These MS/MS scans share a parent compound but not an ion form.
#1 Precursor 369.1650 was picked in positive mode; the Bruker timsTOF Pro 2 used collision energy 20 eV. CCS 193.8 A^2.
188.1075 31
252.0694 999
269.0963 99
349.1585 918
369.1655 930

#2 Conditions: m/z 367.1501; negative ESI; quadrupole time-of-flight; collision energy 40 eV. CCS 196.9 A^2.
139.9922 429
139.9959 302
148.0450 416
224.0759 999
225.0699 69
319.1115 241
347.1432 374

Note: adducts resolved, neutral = 368.1577 from 369.1650 as [M+H]+; 368.1574 from 367.1501 as [M-H]-.
What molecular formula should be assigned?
C18H25FN2O3S
What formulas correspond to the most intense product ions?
from the [M-H]- precursor, 347.1432 C18H23N2O3S-, 319.1115 C16H19N2O3S-, 225.0699 C10H13N2O2S-, 148.0450 C5H10NO2S-
Any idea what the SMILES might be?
O=C(NC1CCCCC1F)c1ccc(S(=O)(=O)N2CCCCC2)cc1
